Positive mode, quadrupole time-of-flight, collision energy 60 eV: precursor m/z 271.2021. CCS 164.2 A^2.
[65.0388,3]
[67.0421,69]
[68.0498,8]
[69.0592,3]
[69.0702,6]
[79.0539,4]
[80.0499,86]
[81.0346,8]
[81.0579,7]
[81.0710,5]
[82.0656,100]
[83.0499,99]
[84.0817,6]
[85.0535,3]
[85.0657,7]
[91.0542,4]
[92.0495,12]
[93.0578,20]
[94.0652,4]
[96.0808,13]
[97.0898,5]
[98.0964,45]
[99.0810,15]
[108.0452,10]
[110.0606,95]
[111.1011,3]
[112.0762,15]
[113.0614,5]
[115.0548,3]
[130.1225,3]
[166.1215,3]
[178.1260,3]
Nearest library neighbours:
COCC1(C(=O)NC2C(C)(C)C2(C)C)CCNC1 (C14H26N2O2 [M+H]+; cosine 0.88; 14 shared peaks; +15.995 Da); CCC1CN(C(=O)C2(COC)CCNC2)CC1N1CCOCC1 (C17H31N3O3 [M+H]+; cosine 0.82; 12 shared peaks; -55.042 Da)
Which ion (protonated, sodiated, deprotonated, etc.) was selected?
[M+H]+
Top-ranked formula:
C14H26N2O3
Which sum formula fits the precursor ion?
C14H27N2O3+
Which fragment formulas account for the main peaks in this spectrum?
110.0606 C6H8NO+, 83.0499 C5H7O+, 82.0656 C5H8N+, 80.0499 C5H6N+, 67.0421 C4H5N+
Write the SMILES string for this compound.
COCC1(C(=O)N2CCC(C)C(OC)C2)CCNC1
